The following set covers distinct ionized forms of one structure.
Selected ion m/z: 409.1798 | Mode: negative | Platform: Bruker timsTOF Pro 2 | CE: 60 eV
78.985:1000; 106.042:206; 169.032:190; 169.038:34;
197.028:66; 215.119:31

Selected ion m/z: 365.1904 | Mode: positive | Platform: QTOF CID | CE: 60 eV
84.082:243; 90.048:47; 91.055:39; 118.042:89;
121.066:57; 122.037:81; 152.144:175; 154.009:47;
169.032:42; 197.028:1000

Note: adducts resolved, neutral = 364.1816 from 409.1798 as [M+HCOO]-, 364.1831 from 365.1904 as [M+H]+.
{"formula": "C19H28N2O3S", "fragments": "from the [M+HCOO]- precursor, 215.119 C13H15N2O-; 197.028 C9H9O3S-; 169.032 C8H9O2S-; 78.985 CH3O2S-", "smiles": "Cc1ccc(C(=O)NC2CCN(C3CCCC3)CC2)cc1S(C)(=O)=O"}
